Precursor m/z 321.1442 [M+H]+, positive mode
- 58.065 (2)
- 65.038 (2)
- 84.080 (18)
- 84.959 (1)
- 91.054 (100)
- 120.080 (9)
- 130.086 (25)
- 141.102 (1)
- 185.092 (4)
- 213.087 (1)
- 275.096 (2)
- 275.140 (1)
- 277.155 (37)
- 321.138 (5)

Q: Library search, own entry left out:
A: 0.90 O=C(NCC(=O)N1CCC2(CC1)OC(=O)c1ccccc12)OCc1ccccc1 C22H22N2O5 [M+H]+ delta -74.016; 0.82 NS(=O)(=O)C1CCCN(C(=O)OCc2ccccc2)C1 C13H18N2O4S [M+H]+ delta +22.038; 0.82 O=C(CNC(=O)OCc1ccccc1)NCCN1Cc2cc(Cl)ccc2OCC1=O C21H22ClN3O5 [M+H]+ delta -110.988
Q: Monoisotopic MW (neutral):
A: 320.1372
Q: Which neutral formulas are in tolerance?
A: C16H20N2O5 (-0.9 ppm), C8H22ClFN6O4 (-1.8 ppm), C7H22F2N8S2 (-2.4 ppm); 24 CHNOPSFCl formulas within 5 ppm
Q: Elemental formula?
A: C16H20N2O5
Q: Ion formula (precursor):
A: C16H21N2O5+
Q: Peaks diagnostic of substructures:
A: 91.054 = benzyl/tropylium
Q: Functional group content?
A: carboxylic acid, amide, carbamate, benzene ring, pyrrolidine
Q: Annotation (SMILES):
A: c1ccccc1COC(=O)NCC(=O)N1CCCC1(C)C(=O)O
Q: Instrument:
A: Orbitrap ID-X
Q: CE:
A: merged NCE 15/20/60
